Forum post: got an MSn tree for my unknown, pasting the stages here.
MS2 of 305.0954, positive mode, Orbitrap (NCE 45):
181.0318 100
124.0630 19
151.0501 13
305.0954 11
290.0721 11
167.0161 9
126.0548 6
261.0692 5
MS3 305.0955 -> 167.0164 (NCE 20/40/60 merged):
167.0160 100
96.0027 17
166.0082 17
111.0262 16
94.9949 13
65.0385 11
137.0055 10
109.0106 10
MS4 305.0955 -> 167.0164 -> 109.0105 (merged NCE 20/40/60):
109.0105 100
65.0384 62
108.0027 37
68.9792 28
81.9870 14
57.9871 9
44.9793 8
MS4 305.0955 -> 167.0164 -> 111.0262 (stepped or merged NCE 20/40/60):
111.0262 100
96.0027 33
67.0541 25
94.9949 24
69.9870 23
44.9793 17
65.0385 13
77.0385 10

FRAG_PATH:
C15H17N2O3S+ -(C7H10N2O)-> C8H7O2S+ -(C2H2O2)-> C6H5S+
C15H17N2O3S+ -(C7H10N2O)-> C8H7O2S+ -(C2O2)-> C6H7S+
What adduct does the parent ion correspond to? [M+H]+. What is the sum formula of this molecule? C15H16N2O3S. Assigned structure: COc1ccc(NC(=O)c2ccc(SC)cc2OC)cn1.
